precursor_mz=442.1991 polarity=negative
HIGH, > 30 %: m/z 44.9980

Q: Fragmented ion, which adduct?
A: [M+HCOO]-
Q: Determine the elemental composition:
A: C22H27N3O4
Q: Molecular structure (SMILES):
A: COc1cc(CNC(=O)N2CCCC2Cc2ccccc2)ccc1OCC(N)=O
Q: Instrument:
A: Orbitrap ID-X
Q: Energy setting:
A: NCE 15%
